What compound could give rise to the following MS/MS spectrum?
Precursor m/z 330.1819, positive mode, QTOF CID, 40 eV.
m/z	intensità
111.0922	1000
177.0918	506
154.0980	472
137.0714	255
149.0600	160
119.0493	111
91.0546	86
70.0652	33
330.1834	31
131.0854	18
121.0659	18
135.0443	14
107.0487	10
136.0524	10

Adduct [M+H]+ -> M = 330.1819 - 1.0073 = 329.1746 Da
Tolerance 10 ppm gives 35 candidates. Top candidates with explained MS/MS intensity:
C11H23N9OS 0.0 ppm, 100%
C15H24FN3O4 -1.4 ppm, 100%
C18H23N3O3 +2.1 ppm, 100%
C13H24ClN7O +4.7 ppm, 100%
C12H24N7O2P +5.2 ppm, 100%
Result: C18H23N3O3 (+2.1 ppm, RDBE 9). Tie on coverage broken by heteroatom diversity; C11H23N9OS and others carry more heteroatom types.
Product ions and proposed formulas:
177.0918 C11H13O2+, loss of C7H11N3O
154.0980 C7H12N3O+, loss of C11H12O2
149.0600 C9H9O2+, loss of C9H15N3O
137.0714 C7H9N2O+, loss of C11H15NO2
119.0493 C8H7O+, loss of C10H17N3O2
111.0922 C6H11N2+, loss of C12H13NO3
91.0546 C7H7+, loss of C11H17N3O3; benzyl/tropylium
Candidate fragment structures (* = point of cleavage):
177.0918 *C(C)c1ccc2c(c1)OCCCO2
154.0980 *NC(=O)c1c(C)nn(C)c1C
149.0600 *c1ccc2c(c1)OCCCO2
137.0714 *C(=O)c1c(C)nn(C)c1C
The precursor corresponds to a C18H23N3O3 species with structure c1(C)nn(C)c(C)c1C(=O)NC(C)c1ccc2c(c1)OCCCO2.
